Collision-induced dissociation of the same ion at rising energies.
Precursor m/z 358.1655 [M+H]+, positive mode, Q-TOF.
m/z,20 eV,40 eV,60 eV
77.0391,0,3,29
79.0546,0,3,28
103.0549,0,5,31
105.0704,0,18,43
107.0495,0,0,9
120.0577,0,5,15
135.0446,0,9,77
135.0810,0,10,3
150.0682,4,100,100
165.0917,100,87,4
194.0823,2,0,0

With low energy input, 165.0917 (C10H13O2+) is the prominent product ion; with high energy input, 150.0682 (C9H10O2+) is.
Question: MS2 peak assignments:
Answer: 165.0917 C10H13O2+, 150.0682 C9H10O2+, 135.0810 C9H11O+, 135.0446 C8H7O2+, 120.0577 C8H8O+, 105.0704 C8H9+, 103.0549 C8H7+, 79.0546 C6H7+
Question: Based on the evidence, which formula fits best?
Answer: C20H23NO5
Question: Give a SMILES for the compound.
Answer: COc1ccc(OC)c(C(C)NC(=O)CCc2ccc(C(=O)O)cc2)c1
